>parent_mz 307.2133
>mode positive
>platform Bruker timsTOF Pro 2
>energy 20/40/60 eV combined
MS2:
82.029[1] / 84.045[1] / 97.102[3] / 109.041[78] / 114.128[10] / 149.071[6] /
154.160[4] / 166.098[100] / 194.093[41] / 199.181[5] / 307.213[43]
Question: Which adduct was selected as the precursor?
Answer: [M+H]+
Question: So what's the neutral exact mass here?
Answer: 306.2056
Question: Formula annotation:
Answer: C16H26N4O2
Question: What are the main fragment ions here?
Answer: 199.181 C11H23N2O+; 194.093 C9H12N3O2+; 166.098 C8H12N3O+; 154.160 C10H20N+; 149.071 C8H9N2O+; 114.128 C7H16N+; 109.041 C5H5N2O+
Question: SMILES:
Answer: Cc1[nH]ncc1C(=O)NC(C)(C)C(=O)NCC1CCCCC1
